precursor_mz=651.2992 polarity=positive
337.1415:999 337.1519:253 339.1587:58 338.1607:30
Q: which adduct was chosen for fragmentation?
[2M+Na]+
What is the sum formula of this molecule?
C17H19FN4O
MS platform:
Bruker timsTOF Pro 2
CE:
40 eV
CCS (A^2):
259.3
